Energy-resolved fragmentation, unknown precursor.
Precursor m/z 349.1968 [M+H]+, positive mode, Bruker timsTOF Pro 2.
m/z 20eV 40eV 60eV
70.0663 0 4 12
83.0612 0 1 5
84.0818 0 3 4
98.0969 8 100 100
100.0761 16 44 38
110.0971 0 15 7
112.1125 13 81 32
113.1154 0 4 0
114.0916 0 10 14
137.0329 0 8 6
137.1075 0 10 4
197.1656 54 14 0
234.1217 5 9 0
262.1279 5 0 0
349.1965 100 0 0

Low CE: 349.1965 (C14H24F3N6O+) most intense. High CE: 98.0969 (C6H12N+) most intense.
- Neutral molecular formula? C14H23F3N6O
- Structure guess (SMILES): FC(F)(F)Cn1nnnc1CN1CCCCC1CN1CCOCC1
